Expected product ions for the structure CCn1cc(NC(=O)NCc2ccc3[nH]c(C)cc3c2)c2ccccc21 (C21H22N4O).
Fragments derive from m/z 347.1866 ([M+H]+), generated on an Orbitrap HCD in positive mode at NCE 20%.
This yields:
strong (>30%): 144.0804
medium (5-30%): 204.1131 216.1131
weak (<5%): 160.0990 187.0863 347.1836
